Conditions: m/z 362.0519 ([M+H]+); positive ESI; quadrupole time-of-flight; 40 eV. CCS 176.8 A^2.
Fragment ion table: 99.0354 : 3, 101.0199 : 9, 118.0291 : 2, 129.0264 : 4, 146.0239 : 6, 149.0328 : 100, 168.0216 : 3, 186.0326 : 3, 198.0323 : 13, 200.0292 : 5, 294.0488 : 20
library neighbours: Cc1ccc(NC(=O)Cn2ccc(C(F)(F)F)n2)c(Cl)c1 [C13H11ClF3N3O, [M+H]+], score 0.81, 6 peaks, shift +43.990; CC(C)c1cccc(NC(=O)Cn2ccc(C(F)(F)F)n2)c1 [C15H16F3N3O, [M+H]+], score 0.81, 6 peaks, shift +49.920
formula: C14H11ClF3N3O3
rdbe: 9
groups: ester; amide; methoxy; benzene ring; pyrazole; trifluoromethyl; aryl chloride
smiles: COC(=O)c1ccc(Cl)c(NC(=O)Cn2ccc(C(F)(F)F)n2)c1
